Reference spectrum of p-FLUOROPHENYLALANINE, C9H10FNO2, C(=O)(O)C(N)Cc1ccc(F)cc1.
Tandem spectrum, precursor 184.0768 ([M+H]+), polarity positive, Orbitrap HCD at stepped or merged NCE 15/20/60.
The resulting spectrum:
30-100%: 91.0544 / 138.0712 | 5-30%: 97.0450 / 109.0451 / 117.0577 / 118.0654 / 119.0496 / 121.0451 / 167.0503 / 184.0770 | 0-5%: 95.0494 / 101.0389 / 125.0395 / 149.0396
